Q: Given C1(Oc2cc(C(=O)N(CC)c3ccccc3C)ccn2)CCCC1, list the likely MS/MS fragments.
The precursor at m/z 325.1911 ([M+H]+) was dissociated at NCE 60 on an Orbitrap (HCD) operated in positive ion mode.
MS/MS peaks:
strong (>30%): 134.096 257.128 122.024 96.044 121.040 95.036 134.060 229.097 211.087
medium (5-30%): 162.091 94.029 201.102
